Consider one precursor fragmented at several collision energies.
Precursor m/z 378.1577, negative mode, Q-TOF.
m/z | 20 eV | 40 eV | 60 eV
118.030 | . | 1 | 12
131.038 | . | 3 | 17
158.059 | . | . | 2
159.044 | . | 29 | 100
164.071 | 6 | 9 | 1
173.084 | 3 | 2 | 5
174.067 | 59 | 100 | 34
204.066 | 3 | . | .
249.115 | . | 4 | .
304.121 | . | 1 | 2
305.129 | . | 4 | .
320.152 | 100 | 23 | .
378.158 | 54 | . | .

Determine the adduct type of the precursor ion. [M-H]-. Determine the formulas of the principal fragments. 320.152 C18H18N5O-, 174.067 C9H8N3O-, 118.030 C7H4NO-. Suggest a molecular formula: C20H21N5O3. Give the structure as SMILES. CCNC(=O)c1cccc(NC(=O)COc2ccc(-c3ncnn3C)cc2)c1.
